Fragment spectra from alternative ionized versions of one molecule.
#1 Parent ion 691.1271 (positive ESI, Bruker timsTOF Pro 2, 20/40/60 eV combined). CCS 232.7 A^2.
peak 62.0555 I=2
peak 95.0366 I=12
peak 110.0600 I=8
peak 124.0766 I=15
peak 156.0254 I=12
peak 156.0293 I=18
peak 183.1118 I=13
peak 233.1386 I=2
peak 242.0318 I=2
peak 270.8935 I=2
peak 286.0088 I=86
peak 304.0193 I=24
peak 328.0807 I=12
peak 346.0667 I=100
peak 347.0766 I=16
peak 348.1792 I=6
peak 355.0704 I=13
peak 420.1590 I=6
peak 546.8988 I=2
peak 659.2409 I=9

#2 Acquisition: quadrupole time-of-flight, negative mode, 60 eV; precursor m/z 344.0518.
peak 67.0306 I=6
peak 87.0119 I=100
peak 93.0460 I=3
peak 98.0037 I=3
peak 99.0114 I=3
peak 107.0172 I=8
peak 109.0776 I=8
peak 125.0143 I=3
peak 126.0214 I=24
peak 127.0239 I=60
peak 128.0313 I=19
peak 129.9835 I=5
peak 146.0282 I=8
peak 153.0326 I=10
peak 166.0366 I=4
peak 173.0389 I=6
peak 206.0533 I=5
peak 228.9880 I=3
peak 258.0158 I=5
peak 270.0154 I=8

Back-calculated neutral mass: 345.0599 from 691.1271 as [2M+H]+; 345.0591 from 344.0518 as [M-H]-.
What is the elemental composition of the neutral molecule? C13H13F2N3O4S
Note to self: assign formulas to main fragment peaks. from the [M-H]- precursor, 270.0154 C10H6F2N3O2S-, 173.0389 C6H9N2O2S-, 128.0313 C6H4F2N-, 109.0776 C6H9N2-, 67.0306 C3H3N2-
Q: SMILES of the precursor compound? CC(C)n1cc(S(=O)(=O)Nc2cc(F)c(C(=O)O)c(F)c2)cn1
